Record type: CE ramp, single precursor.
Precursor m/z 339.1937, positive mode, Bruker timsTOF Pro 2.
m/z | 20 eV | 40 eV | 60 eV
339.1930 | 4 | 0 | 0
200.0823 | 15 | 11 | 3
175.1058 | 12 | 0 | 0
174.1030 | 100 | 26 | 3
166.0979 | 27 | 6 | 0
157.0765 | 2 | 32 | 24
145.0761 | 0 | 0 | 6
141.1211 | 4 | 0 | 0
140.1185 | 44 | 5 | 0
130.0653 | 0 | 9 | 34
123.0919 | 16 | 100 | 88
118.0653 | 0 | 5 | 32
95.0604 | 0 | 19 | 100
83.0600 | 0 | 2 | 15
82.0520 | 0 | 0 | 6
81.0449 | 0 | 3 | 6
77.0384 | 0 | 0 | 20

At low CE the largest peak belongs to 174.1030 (C10H12N3+); by high CE, 95.0604 (C5H7N2+) is largest.
Adduct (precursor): [M+H]+. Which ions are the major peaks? 200.0823 C11H10N3O+, 174.1030 C10H12N3+, 166.0979 C8H12N3O+, 157.0765 C10H9N2+, 140.1185 C7H14N3+, 123.0919 C7H11N2+, 95.0604 C5H7N2+, 83.0600 C4H7N2+. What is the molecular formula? C18H22N6O. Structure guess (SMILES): C(=O)(Nc1cnn(-c2ccccc2)c1C)NC(C)Cc1cc(C)[nH]n1. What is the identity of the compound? 1-(5-methyl-1-phenyl-1H-pyrazol-4-yl)-3-[1-(5-methyl-1H-pyrazol-3-yl)propan-2-yl]urea.
